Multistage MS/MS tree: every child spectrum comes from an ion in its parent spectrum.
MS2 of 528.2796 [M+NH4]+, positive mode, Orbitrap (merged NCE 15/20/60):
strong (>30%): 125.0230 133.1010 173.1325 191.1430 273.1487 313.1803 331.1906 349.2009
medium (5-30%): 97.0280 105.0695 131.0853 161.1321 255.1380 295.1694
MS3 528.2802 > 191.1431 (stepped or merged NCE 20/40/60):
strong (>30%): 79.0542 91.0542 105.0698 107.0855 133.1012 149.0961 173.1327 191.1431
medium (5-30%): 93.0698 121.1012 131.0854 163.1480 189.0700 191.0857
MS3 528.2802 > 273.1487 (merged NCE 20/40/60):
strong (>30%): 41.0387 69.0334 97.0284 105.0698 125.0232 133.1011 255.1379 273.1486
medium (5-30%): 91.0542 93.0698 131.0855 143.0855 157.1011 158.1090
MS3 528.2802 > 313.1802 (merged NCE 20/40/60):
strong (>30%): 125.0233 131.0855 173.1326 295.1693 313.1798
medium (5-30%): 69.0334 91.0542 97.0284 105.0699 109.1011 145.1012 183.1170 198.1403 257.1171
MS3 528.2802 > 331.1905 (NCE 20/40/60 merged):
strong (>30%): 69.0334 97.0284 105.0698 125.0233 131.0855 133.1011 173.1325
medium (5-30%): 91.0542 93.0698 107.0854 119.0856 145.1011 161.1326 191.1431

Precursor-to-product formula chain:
C26H42NO10+ -(C13H23NO9)-> C13H19O+
C26H42NO10+ -(C9H21NO7)-> C17H21O3+
C26H42NO10+ -(C6H17NO7)-> C20H25O3+
C26H42NO10+ -(C6H15NO6)-> C20H27O4+
{"formula": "C26H38O10", "class": "Terpene glycosides", "smiles": "C1(C)(CO)C(OC2OC(CO)C(O)C(O)C2O)CCC2(C)C(C(=O)CC3=CCOC3=O)C(=C)CCC12"}
